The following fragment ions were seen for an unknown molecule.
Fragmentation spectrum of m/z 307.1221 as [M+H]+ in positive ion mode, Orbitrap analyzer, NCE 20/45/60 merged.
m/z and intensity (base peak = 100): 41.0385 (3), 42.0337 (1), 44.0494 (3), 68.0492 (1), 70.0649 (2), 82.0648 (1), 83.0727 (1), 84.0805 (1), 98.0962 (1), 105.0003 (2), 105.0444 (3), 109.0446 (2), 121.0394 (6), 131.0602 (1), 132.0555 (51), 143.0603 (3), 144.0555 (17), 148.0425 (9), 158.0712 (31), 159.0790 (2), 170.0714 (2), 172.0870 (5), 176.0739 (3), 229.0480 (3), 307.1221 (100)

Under [M+H]+, neutral M equals 307.1221 - 1.0073 = 306.1148 Da.
Formula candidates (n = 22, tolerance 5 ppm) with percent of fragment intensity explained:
C14H18N4O2S -0.7 ppm, 97%
C12H12F2N8 -1.6 ppm, 93%
C14H15F5N2 -2.3 ppm, 58%
C16H19ClN2O2 +4.3 ppm, 18%
C11H19FN4O3S -4.5 ppm, 26%
m/z 105.0003 is explained by C14H18N4O2S as C3H5O2S+; no subformula of C12H12F2N8 matches it.
The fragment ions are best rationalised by C14H18N4O2S (delta -0.7 ppm, RDBE 8).
Explaining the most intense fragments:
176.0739 C7H14NO2S+, loss of C7H5N3
172.0870 C10H10N3+, loss of C4H9NO2S
158.0712 C9H8N3+, loss of C5H11NO2S
148.0425 C5H10NO2S+, loss of C9H9N3
144.0555 C8H6N3+, loss of C6H13NO2S
132.0555 C7H6N3+, loss of C7H13NO2S
41.0385 C3H5+, loss of C11H14N4O2S
Which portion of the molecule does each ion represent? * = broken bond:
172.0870 *CC1CN(c2cccc(C#N)n2)C1
158.0712 *C1CN(c2cccc(C#N)n2)C1
148.0425 *CN(C)S(=O)(=O)C1CC1
144.0555 *CN(C*)c1cccc(C#N)n1
What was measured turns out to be CN(CC1CN(c2cccc(C#N)n2)C1)S(=O)(=O)C1CC1, i.e. C14H18N4O2S.
